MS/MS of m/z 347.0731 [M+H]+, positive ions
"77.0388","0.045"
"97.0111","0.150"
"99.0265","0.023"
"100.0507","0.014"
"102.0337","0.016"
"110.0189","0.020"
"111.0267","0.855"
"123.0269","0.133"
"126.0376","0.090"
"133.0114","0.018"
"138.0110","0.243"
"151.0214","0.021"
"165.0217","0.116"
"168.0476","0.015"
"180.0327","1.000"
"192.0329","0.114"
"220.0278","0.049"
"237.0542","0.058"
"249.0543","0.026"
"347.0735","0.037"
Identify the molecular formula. C16H15ClN4OS. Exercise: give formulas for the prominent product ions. 180.0327 C8H7ClN3+; 111.0267 C6H7S+; 97.0111 C5H5S+. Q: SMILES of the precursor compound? C(Cc1cccs1)NC(=O)Cn1ncnc1-c1ccccc1Cl. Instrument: Bruker timsTOF Pro 2. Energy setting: 40 eV. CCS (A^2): 182.6.
